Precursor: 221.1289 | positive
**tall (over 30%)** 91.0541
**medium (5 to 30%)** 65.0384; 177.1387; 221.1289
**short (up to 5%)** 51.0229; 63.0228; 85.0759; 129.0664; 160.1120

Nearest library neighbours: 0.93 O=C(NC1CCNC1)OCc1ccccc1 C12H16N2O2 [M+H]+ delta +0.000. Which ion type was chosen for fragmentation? [M+H]+. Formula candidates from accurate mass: C12H16N2O2 (+2.0 ppm), C9H17FN2O3 (-3.2 ppm). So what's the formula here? C12H16N2O2. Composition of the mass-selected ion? C12H17N2O2+. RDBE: 6. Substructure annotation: primary amine; carbamate; benzene ring; pyrrolidine. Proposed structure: NC1CCN(C(=O)OCc2ccccc2)C1. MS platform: Orbitrap ID-X, MSn scans merged into one pseudo-MS2. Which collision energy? stepped or merged NCE 15/20/40/60.
